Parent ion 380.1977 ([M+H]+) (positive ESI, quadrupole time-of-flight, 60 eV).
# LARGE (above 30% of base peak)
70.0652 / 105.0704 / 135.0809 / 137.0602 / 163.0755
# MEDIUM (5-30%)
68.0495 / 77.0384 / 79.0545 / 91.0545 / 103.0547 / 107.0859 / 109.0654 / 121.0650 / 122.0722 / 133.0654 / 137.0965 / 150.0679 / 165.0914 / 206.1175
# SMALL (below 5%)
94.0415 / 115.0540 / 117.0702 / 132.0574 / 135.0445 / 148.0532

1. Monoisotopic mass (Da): 379.1896
2. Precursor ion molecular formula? C22H26N3O3+
3. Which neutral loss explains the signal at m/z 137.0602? C14H17N3O
4. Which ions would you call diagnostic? 121.0650 = methoxybenzyl, 91.0545 = benzyl/tropylium
5. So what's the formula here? C22H25N3O3
6. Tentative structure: COc1ccc2c(c1)OCCN(C(C)c1nnc(-c3ccc(C)c(C)c3)o1)C2
